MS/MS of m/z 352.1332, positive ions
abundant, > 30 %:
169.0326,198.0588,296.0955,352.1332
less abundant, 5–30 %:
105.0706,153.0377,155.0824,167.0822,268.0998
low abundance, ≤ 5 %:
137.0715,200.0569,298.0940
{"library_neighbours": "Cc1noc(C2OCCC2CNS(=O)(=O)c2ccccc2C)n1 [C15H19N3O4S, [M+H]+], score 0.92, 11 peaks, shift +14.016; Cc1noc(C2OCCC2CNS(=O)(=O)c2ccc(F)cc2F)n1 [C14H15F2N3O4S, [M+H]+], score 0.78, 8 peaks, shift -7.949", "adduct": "[M+H]+", "neutral_mass": "351.1253", "candidate_formulas": "C8H21Cl2F2N9 (-1.7 ppm), C16H21N3O4S (+1.8 ppm), C12H21N3O9 (-5.3 ppm), C12H14F5N7 (+8.1 ppm), C16H18FN3O5 (+8.2 ppm); 76 CHNOPSFCl formulas within 10 ppm", "formula": "C16H21N3O4S", "precursor_ion": "C16H22N3O4S+", "groups": "sulfonamide; benzene ring", "smiles": "Cc1noc(C2OCCC2CNS(=O)(=O)c2ccc(C)c(C)c2)n1", "instrument": "Bruker timsTOF Pro 2", "collision_energy": "20 eV", "ccs": "177.8"}
